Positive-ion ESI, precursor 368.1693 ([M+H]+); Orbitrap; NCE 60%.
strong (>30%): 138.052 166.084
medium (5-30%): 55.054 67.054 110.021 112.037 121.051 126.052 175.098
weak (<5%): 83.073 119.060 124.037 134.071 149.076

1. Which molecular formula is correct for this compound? C17H20F3N5O
2. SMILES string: C1C(C(=O)Nc2cccc(-c3ncn(C)n3)c2)CCCN1CC(F)(F)F
